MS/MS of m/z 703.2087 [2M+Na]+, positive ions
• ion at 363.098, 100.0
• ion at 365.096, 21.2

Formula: C18H17ClN4O
Fragments: 363.098 C18H17ClN4NaO+
Instrument: Bruker timsTOF Pro 2
Collision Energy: stepped 20/40/60 eV
Ccs: 293.0
